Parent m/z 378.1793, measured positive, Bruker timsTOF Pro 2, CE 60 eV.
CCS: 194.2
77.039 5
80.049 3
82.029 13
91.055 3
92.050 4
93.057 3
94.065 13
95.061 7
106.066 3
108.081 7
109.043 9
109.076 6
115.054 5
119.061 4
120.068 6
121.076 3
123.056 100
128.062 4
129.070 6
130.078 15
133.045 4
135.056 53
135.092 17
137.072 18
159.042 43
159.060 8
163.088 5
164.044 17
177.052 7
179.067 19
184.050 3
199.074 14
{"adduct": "[M+H]+", "neutral_mass": "377.1715", "formula": "C20H22F3N3O", "fragments": "199.074 C11H10F3+; 159.060 C11H8F+; 159.042 C8H6F3+; 137.072 C7H9N2O+; 135.056 C7H7N2O+; 123.056 C6H7N2O+; 95.061 C5H7N2+; 82.029 C4H4NO+", "smiles": "Cn1cc(C(=O)N2CCC(c3ccc(C(F)(F)F)cc3)C2)c(C2CCC2)n1"}
